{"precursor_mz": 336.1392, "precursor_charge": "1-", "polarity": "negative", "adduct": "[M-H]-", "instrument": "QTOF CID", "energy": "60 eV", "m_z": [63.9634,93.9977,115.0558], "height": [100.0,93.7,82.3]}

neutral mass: 337.1460
formula: C16H23N3O3S
groups: amide; primary amine; sulfonamide; benzene ring; piperidine
smiles: CNS(=O)(=O)C1CCCN(C(=O)C2(N)Cc3ccccc3C2)C1
